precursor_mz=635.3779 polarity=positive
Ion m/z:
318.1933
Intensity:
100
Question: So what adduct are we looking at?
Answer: [2M+H]+
Question: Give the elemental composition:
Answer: C16H23N5O2
Question: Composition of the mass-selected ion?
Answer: C32H47N10O4+
Question: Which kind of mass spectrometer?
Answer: Bruker timsTOF Pro 2
Question: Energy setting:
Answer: 20 eV
Question: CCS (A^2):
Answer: 247.0
